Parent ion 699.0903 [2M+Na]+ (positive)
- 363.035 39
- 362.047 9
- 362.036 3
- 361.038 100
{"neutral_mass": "338.0492", "formula": "C15H15ClN2O3S", "instrument": "Bruker timsTOF Pro 2", "collision_energy": "20 eV", "ccs": "243.9"}
